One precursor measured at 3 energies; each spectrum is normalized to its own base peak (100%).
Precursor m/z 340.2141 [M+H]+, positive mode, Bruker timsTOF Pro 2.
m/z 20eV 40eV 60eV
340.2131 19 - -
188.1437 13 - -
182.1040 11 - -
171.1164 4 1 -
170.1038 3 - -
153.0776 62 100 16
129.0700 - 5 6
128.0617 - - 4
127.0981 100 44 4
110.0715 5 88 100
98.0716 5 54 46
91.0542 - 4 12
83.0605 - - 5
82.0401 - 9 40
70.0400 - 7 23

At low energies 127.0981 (C5H11N4+) dominates the spectrum; 110.0715 (C5H8N3+) does so at high energies.
Question: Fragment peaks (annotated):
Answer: 188.1437 C13H18N+; 182.1040 C7H12N5O+; 153.0776 C6H9N4O+; 127.0981 C5H11N4+; 110.0715 C5H8N3+; 98.0716 C4H8N3+; 91.0542 C7H7+; 82.0401 C3H4N3+
Question: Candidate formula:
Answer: C19H25N5O
Question: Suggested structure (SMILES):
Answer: CCn1cnnc1CNC(=O)N1CC2CCCCC21c1ccccc1
